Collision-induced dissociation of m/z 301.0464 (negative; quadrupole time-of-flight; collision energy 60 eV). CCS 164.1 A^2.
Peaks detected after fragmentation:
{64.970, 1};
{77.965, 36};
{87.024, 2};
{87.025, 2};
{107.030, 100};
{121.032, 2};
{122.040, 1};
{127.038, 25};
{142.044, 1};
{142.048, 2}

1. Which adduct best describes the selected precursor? [M-H]-
2. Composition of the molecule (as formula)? C12H12F2N2O3S
3. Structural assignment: O=S(=O)(NCc1cc(C)no1)c1cc(F)c(C)cc1F
